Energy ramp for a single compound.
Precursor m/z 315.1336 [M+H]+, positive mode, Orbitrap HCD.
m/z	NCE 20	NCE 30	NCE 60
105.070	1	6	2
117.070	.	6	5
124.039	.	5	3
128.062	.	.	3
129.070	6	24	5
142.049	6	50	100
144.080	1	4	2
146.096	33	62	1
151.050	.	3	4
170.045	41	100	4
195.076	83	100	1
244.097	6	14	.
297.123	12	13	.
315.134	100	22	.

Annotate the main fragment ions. 297.123 C17H17N2O3+, 195.076 C9H11N2O3+, 146.096 C10H12N+, 129.070 C10H9+. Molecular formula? C17H18N2O4. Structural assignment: COc1c[nH]c(C(=O)N2CCOC(c3ccccc3)C2)cc1=O.
